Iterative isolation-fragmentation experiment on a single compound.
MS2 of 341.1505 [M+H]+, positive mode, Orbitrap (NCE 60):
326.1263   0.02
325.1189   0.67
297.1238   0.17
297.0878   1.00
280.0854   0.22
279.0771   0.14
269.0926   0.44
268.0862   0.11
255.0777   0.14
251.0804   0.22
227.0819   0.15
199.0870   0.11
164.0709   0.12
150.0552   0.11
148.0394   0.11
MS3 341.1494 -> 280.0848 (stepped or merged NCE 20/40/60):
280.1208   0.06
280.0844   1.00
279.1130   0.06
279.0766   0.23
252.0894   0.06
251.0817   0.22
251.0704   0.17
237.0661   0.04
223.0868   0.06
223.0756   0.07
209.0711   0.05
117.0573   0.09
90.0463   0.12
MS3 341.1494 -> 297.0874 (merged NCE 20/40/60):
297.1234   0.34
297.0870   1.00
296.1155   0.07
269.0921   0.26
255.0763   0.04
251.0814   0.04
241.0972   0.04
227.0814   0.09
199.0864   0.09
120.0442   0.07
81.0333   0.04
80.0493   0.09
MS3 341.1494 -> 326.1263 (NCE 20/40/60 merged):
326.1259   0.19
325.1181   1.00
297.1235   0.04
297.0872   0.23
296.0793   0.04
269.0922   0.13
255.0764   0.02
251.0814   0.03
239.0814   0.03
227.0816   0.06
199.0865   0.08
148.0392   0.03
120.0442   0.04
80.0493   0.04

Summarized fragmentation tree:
C19H21N2O4+ -(C3H9O)-> C16H12N2O3+
C19H21N2O4+ -(C3H8)-> C16H13N2O4+
C19H21N2O4+ -(CH3)-> C18H18N2O4+
formula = C19H20N2O4
smiles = O(CC)c1ccc(-c2[nH]ncc2-c2ccc(OC)c(OC)c2)c(O)c1
